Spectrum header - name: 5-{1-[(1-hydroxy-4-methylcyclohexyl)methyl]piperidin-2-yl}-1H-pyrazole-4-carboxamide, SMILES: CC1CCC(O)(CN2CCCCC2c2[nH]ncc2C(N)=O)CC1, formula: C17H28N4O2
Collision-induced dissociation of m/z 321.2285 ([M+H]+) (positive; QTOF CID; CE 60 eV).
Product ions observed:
mz	INTENSITY
79.0551	34
80.0503	24
81.0458	21
106.0658	65
107.0630	23
109.1017	23
116.0501	29
118.0529	21
133.0401	21
133.0766	73
135.0926	31
161.0715	100
